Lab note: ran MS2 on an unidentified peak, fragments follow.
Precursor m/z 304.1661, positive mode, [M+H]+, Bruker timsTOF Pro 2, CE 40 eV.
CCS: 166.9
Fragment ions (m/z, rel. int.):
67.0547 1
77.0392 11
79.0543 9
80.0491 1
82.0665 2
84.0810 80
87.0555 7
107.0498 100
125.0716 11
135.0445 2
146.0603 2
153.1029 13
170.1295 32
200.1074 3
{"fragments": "170.1295 C8H16N3O+; 153.1029 C8H13N2O+; 125.0716 C6H9N2O+; 107.0498 C7H7O+; 87.0555 C3H7N2O+; 84.0810 C5H10N+; 79.0543 C6H7+; 77.0392 C6H5+", "diagnostic_ions": "84.0810 = tetrahydropyridinium (piperidine type), 77.0392 = phenyl", "formula": "C16H21N3O3", "rdbe": "8", "name": "1-{1-[2-(2-hydroxyphenyl)acetyl]piperidin-4-yl}imidazolidin-2-one", "smiles": "O=C(Cc1ccccc1O)N1CCC(N2CCNC2=O)CC1"}
